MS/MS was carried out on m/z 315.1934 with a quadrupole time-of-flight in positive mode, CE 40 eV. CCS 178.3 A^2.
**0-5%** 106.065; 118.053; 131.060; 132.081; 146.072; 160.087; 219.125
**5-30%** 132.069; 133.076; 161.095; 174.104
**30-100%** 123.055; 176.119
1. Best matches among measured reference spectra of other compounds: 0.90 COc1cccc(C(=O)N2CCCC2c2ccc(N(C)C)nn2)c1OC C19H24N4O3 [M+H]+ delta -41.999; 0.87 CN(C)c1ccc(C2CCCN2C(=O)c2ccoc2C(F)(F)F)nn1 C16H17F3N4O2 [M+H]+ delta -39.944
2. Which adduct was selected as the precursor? [M+H]+
3. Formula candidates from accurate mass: C16H22N6O (+2.0 ppm), C11H22F4N6 (+6.1 ppm), C18H31ClS (+8.4 ppm), C15H29F3OS (-9.5 ppm); 23 CHNOPSFCl formulas within 10 ppm
4. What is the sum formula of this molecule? C16H22N6O
5. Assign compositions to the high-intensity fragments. 176.119 C10H14N3+, 133.076 C8H9N2+, 123.055 C6H7N2O+
6. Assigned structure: Cc1nn(C)cc1C(=O)N1CCCC1c1ccc(N(C)C)nn1
